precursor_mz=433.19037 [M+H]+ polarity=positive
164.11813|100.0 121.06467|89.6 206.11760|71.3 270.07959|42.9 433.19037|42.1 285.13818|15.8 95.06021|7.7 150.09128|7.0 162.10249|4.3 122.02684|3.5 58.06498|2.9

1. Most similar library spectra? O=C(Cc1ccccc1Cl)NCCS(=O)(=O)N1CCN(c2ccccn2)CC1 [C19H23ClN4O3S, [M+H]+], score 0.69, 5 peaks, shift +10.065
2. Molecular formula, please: C21H28N4O4S
3. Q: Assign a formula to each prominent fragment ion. 285.13818 C12H21N4O2S+, 270.07959 C12H16NO4S+, 206.11760 C12H16NO2+, 164.11813 C9H14N3+, 162.10249 C9H12N3+, 150.09128 C9H12NO+, 121.06467 C8H9O+, 95.06021 C5H7N2+
4. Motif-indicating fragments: 121.06467 = methoxybenzyl
5. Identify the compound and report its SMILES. COc1ccc(CC(=O)NCCCS(=O)(=O)N2CCN(c3ccccn3)CC2)cc1
6. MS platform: Orbitrap ID-X
7. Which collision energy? NCE 30
